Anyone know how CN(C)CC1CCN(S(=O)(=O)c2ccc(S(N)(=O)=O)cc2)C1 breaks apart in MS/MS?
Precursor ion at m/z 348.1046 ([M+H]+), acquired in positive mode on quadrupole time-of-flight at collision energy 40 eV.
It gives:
348.1067[42]
303.0481[38]
249.0008[31]
219.9741[100]
184.0184[90]
174.0228[8]
156.0119[84]
138.9856[17]
108.0448[7]
83.0737[12]
82.0659[12]
75.0238[7]
CCS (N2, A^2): 181.3
